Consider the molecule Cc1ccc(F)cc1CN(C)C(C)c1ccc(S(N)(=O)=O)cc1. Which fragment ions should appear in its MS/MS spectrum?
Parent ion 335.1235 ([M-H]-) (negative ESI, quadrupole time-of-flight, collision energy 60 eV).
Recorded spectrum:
```text
- (117.0459 26%)
- (118.0664 78%)
- (119.0502 2%)
- (133.0775 25%)
- (155.0048 6%)
- (181.0076 2%)
- (182.0285 100%)
- (197.0388 6%)
```
